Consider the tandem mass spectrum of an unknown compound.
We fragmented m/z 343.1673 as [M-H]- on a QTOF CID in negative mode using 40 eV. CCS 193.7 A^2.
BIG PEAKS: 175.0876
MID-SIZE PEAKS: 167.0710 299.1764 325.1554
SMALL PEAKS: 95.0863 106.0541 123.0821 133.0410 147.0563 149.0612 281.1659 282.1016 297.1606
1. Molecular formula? C19H24N2O4
2. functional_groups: carboxylic acid, amide, lactam, benzene ring
3. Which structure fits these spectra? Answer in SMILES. O=C(CC1(C(=O)O)CCCCC1)Nc1ccc(N2CCCC2=O)cc1
